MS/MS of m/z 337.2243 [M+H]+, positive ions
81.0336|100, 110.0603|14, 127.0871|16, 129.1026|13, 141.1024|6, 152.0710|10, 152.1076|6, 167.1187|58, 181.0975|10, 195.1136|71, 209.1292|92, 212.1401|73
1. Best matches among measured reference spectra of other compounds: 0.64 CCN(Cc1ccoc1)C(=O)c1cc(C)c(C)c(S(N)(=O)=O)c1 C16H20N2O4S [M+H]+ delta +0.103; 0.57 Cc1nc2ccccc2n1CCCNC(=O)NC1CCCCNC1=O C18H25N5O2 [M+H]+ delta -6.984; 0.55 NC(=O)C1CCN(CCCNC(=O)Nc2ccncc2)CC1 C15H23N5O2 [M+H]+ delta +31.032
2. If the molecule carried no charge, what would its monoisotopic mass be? 336.2161
3. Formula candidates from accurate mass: C15H33N2O4P (-2.3 ppm), C17H28N4O3 (+2.6 ppm), C16H32O7 (+6.6 ppm), C15H27F3N4O (+9.9 ppm); 18 CHNOPSFCl formulas within 10 ppm
4. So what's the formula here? C17H28N4O3
5. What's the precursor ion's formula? C17H29N4O3+
6. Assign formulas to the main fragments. 212.1401 C10H18N3O2+; 209.1292 C11H17N2O2+; 81.0336 C5H5O+
7. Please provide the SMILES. CCN(Cc1ccoc1)C(=O)NCCCN1CCCC(C(N)=O)C1
8. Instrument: Bruker timsTOF Pro 2
9. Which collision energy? 40 eV
10. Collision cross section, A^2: 179.6
